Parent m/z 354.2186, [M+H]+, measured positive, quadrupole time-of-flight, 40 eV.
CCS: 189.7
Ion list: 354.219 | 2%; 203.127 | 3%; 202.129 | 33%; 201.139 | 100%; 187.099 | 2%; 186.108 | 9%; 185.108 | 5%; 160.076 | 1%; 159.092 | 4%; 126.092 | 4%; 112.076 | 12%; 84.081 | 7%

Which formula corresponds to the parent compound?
C21H27N3O2
Does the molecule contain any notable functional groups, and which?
amide, benzene ring, pyridine, piperidine
Candidate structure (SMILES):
CC(=O)N1CCC(C(=O)Nc2c(C(C)C)c(C)nc3ccccc23)CC1
